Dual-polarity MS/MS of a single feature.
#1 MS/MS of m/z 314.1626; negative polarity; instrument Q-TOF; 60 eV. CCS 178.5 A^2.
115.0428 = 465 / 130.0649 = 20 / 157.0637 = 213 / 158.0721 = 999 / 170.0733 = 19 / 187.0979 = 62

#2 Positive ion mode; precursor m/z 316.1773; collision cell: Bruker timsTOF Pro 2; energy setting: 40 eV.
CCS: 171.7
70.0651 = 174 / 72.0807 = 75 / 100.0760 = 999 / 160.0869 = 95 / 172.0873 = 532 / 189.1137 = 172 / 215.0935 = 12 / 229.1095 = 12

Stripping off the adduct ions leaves 315.1699 from 314.1626 as [M-H]-; 315.1700 from 316.1773 as [M+H]+.
FORMULA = C16H21N5O2
FRAGMENTS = from the [M-H]- precursor, 187.0979 C10H11N4-, 158.0721 C9H8N3-
SMILES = C(CNC(=O)C1CN(C)CCO1)c1nc(-c2ccccc2)n[nH]1
NAME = 4-methyl-N-[2-(3-phenyl-1H-1,2,4-triazol-5-yl)ethyl]morpholine-2-carboxamide
